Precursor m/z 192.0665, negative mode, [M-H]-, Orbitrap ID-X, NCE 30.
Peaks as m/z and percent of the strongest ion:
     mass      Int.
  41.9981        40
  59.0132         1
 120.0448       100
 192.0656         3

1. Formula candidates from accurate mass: C8H13F2NS (+0.5 ppm), C10H11NO3 (-0.6 ppm), C5H12ClN5O (+3.8 ppm)
2. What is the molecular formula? C10H11NO3
3. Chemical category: Benzenoids / Benzene and substituted derivatives
4. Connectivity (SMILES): c1(C(=O)NCCC(=O)O)ccccc1
5. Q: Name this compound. Betamipron
